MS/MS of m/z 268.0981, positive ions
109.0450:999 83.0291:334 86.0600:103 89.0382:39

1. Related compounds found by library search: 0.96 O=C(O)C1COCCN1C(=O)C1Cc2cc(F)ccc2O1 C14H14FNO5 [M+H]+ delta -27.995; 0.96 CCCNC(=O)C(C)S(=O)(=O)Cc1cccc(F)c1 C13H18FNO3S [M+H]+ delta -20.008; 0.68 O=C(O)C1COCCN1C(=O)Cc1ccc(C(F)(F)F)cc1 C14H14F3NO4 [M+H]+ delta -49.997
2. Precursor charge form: [M+H]+
3. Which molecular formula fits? C13H14FNO4
4. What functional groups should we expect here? carboxylic acid; amide; benzene ring; morpholine; aryl fluoride
5. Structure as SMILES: O=C(O)C1CN(C(=O)Cc2cccc(F)c2)CCO1
6. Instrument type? Bruker timsTOF Pro 2
7. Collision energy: 60 eV
8. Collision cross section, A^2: 155.6
